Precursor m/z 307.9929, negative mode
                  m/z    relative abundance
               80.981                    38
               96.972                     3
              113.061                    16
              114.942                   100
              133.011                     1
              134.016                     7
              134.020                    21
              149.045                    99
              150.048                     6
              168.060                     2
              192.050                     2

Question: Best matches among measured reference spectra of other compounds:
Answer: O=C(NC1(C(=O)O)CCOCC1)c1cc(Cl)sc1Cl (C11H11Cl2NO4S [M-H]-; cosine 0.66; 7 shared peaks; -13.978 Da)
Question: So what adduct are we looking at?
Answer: [M-H]-
Question: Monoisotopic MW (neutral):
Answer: 308.9993
Question: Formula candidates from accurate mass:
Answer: C13H6F2NO4P (-0.2 ppm), C8H7ClF2N5O2P (+2.5 ppm), C11H13Cl2NO3S (+2.8 ppm), C8H11Cl2F2NO5 (+6.3 ppm), C7H11ClF2NO6P (+6.9 ppm); 71 CHNOPSFCl formulas within 10 ppm
Question: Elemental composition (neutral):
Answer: C11H13Cl2NO3S
Question: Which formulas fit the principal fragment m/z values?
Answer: 114.942 C4ClS-, 113.061 C6H9O2-, 80.981 C4HS-
Question: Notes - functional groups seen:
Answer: carboxylic acid, amide, thiophene, aryl chloride
Question: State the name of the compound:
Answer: 2-[(2,5-dichlorothiophen-3-yl)formamido]-2-methylpentanoic acid
Question: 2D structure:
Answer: c1c(Cl)sc(Cl)c1C(=O)NC(C)(CCC)C(=O)O
Question: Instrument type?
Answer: Bruker timsTOF Pro 2
Question: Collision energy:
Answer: 40 eV
Question: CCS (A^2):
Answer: 168.3
